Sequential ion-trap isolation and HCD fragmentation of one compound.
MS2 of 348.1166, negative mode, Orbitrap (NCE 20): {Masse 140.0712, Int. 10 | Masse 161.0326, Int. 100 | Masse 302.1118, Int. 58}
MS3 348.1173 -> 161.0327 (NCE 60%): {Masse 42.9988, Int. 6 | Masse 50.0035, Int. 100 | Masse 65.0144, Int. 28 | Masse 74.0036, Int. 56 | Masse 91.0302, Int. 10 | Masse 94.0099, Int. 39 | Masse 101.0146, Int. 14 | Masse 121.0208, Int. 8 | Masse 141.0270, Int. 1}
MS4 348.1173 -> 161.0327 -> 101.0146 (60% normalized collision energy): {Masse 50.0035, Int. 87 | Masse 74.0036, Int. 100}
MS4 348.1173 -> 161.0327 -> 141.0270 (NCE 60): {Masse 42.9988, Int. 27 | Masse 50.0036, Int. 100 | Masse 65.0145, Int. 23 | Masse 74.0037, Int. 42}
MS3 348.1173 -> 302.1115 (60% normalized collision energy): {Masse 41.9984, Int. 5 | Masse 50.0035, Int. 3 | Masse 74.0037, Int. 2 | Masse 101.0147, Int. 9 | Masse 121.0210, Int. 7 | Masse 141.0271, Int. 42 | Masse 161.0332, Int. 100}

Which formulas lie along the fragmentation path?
C14H17F3N3O4- -(C8H13NO4)-> C6H4F3N2- -(F3H3)-> C6HN2-
C14H17F3N3O4- -(C8H13NO4)-> C6H4F3N2- -(FH)-> C6H3F2N2-
C14H17F3N3O4- -(CH2O2)-> C13H15F3N3O2-
1. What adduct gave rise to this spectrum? [M+HCOO]-
2. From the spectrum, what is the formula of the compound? C13H16F3N3O2
3. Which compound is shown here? 3-[1-(hydroxymethyl)cyclopentyl]-1-[6-(trifluoromethyl)pyridin-3-yl]urea
4. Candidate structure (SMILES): O=C(Nc1ccc(C(F)(F)F)nc1)NC1(CO)CCCC1
